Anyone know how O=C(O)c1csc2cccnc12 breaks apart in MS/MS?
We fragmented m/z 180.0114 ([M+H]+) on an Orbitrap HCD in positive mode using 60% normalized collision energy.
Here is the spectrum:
63.0227 9
90.0336 36
106.9947 20
132.9978 2 C7H3NS+
134.0056 100 C7H4NS+
152.0162 7 C7H6NOS+
162.0006 12 C8H4NOS+
180.0112 44 C8H6NO2S+
